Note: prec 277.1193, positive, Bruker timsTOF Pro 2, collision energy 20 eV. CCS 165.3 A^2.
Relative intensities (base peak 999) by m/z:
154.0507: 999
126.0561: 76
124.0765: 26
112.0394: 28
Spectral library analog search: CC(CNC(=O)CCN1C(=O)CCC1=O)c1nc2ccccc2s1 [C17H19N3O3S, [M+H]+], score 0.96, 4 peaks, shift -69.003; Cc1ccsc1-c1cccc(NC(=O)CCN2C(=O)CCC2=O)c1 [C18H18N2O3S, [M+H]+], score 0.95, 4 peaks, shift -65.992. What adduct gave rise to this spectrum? [M+H]+. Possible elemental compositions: C14H22ClFS (+2.0 ppm), C14H16N2O4 (+3.7 ppm), C14H17ClN4 (-7.8 ppm), C11H20N2O4S (-8.5 ppm); 24 CHNOPSFCl formulas within 10 ppm. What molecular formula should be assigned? C14H16N2O4. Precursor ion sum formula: C14H17N2O4+. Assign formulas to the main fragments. 154.0507 C7H8NO3+, 126.0561 C6H8NO2+. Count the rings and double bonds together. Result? 8. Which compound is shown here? 3-(2,5-dioxopyrrolidin-1-yl)-N-(3-methoxyphenyl)propanamide. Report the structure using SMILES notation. O(C)c1cccc(NC(=O)CCN2C(=O)CCC2=O)c1.
